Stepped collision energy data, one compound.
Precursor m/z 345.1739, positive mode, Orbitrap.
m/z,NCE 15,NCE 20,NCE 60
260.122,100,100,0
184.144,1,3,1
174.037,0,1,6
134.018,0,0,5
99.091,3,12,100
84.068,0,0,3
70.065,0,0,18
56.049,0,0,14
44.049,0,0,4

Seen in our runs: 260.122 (C14H18N3S+) tops the low-energy scan, 99.091 (C5H11N2+) tops the high-energy scan.
1. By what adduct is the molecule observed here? [M+H]+
2. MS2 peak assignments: 260.122 C14H18N3S+, 99.091 C5H11N2+, 70.065 C4H8N+, 56.049 C3H6N+
3. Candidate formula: C18H24N4OS
4. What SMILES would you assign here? CC(C)NC(=O)N1CCN(Cc2nc(-c3ccccc3)cs2)CC1
